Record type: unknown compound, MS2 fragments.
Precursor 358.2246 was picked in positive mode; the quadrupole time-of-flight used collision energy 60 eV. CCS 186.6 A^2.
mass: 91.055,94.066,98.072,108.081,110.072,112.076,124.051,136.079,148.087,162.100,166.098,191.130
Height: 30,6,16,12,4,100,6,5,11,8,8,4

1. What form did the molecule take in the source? [M+H]+
2. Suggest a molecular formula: C19H27N5O2
3. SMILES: CN(Cc1ccccc1)C(=O)CN1CCCC(O)(Cc2nncn2C)C1
